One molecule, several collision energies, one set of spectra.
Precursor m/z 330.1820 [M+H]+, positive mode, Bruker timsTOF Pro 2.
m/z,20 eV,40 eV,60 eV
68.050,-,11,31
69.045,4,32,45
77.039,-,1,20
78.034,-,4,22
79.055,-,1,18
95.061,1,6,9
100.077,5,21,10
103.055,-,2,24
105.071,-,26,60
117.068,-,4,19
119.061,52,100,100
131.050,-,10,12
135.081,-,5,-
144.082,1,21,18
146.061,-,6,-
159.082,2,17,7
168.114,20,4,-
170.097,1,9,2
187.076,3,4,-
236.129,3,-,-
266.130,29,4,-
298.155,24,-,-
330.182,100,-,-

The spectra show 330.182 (C18H24N3O3+) as the strongest signal at low energy, with 119.061 (C7H7N2+) taking its place at high energy.
Deduce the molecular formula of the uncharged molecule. C18H23N3O3. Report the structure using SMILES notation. COCc1cccc(CC(=O)N2CC(OC)CC2c2ncc[nH]2)c1. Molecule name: 1-[(2S,4R)-2-(1H-imidazol-2-yl)-4-methoxypyrrolidin-1-yl]-2-[3-(methoxymethyl)phenyl]ethan-1-one.
